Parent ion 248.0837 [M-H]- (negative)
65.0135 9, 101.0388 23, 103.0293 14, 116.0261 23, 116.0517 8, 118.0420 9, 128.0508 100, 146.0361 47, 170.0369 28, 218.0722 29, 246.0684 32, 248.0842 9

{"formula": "C15H11N3O", "fragments": "170.0369 C9H4N3O-; 146.0361 C7H4N3O-; 118.0420 C6H4N3-; 116.0261 C6H2N3-; 101.0388 C8H5-", "groups": "benzene ring; pyridine; pyrimidine", "smiles": "O=c1[nH]c(C=Cc2ccccc2)nc2cnccc12", "instrument": "Bruker timsTOF Pro 2", "collision_energy": "60 eV", "ccs": "159.7"}
